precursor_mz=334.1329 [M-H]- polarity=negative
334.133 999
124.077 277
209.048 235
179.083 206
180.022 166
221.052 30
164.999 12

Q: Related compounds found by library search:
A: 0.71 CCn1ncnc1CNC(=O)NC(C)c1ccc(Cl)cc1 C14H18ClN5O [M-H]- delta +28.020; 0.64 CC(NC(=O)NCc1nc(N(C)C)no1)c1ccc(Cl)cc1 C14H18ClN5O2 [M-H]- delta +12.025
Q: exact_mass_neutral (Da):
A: 335.1401
Q: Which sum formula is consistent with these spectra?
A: C17H22ClN3O2
Q: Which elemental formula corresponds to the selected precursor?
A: C17H21ClN3O2-
Q: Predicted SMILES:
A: CC(NC(=O)NCc1nc(C(C)(C)C)co1)c1ccc(Cl)cc1
Q: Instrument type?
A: Bruker timsTOF Pro 2
Q: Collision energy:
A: 20 eV
Q: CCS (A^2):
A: 190.3
